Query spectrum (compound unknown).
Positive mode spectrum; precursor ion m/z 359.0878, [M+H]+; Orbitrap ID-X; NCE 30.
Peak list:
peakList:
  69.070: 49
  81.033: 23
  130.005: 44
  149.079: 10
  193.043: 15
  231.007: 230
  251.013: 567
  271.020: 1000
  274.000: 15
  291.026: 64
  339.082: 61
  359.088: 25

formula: C15H14ClF3N4O
smiles: O=C(NC1CCCC1)c1cnn(-c2ncccc2Cl)c1C(F)(F)F
